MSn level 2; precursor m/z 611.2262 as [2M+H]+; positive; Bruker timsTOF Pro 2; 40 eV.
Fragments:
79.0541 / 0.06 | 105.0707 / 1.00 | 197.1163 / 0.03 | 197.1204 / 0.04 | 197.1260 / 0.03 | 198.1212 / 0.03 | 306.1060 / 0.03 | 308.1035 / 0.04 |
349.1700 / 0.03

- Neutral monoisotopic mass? 305.1086
- Formula: C16H19NO3S
- Which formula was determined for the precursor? C32H39N2O6S2+
- Index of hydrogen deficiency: 8
- Propose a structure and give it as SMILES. Cc1ccccc1CNc1ccc(S(=O)(=O)CCO)cc1
- Assigned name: 2-(4-{[(2-methylphenyl)methyl]amino}benzenesulfonyl)ethan-1-ol
